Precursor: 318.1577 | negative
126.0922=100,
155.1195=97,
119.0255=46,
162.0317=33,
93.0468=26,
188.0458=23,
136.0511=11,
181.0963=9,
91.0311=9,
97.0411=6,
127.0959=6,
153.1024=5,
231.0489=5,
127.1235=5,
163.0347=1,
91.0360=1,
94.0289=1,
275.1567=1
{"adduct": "[M-H]-", "formula": "C15H21N5O3", "fragments": "162.0317 C7H4N3O2-, 155.1195 C8H15N2O-, 126.0922 C7H12NO-, 119.0255 C6H3N2O-, 93.0468 C5H5N2-", "groups": "amide, lactam, urea, pyridine, piperazine", "smiles": "CC(C)CC1C(=O)NCCN1C(=O)Nc1cccc(C(N)=O)n1", "instrument": "Bruker timsTOF Pro 2", "collision_energy": "40 eV", "ccs": "180.4"}
